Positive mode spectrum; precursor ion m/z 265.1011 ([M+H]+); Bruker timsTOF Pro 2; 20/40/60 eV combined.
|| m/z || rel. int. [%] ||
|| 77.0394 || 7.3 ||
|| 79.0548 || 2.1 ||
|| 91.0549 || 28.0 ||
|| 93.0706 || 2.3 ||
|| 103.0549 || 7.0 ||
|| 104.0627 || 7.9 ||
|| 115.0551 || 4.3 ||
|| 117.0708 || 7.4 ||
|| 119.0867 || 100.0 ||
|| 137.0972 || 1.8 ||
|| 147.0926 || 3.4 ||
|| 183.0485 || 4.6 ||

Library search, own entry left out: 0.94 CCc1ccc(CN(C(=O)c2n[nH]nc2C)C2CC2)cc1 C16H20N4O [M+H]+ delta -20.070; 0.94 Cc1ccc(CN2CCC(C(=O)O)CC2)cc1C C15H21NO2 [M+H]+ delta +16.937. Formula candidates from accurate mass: C13H16N2O2S (+2.2 ppm), C12H18ClFO3 (+3.7 ppm), C8H17ClN6S (+5.4 ppm); 24 CHNOPSFCl formulas within 10 ppm. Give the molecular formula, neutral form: C13H16N2O2S. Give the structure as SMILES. c1(C)cc(C)c(S(=O)(=O)n2ccc(C)n2)c(C)c1.
